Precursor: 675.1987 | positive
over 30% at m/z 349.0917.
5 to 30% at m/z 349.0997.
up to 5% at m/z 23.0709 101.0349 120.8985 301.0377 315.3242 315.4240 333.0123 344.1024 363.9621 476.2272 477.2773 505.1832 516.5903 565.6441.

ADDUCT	[2M+Na]+
NEUTRAL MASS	326.1033
FORMULA	C15H19ClN2O4
GROUPS	amide; alcohol; tertiary amine; benzene ring; piperidine; aryl chloride
SMILES	C1COc2cc(CN3CCCC(O)(C(N)=O)C3)cc(Cl)c2O1
INSTRUMENT	Bruker timsTOF Pro 2
COLLISION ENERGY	60 eV
CCS	238.1
